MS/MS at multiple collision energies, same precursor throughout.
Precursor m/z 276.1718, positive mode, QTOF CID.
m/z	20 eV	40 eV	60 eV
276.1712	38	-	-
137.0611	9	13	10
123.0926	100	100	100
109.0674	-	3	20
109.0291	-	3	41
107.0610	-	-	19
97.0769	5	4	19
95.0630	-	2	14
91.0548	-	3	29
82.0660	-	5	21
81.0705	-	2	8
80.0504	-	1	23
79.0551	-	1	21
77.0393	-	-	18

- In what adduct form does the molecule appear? [M+H]+
- For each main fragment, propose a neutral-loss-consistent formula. 137.0611 C8H9O2+, 123.0926 C7H11N2+, 109.0674 C7H9O+, 107.0610 C6H7N2+, 97.0769 C5H9N2+, 95.0630 C5H7N2+, 91.0548 C7H7+, 80.0504 C5H6N+
- What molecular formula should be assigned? C15H21N3O2
- 2D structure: c1coc(C(=O)NC(C)c2cn(C)nc2C)c1C(C)C
- Compound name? N-[1-(1,3-dimethyl-1H-pyrazol-4-yl)ethyl]-3-(propan-2-yl)furan-2-carboxamide
